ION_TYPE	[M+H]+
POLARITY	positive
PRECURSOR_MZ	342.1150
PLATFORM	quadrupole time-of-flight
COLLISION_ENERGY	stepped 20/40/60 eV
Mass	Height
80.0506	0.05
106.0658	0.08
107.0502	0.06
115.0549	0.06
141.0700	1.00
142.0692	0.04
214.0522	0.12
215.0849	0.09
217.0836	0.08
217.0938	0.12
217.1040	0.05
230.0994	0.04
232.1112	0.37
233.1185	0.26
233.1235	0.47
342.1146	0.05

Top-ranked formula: C19H19NO3S
Top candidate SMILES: O=S(=O)(CCO)c1ccc(NCc2ccc3ccccc3c2)cc1
